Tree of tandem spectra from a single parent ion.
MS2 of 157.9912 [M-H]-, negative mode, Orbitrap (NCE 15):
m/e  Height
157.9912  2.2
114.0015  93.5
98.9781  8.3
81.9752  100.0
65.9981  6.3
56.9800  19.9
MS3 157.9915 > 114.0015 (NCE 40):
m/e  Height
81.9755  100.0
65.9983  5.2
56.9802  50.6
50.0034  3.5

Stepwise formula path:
C5H4NO3S- -(CO2)-> C4H4NOS-
So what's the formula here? C5H5NO3S. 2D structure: COc1cc(C(=O)O)sn1.
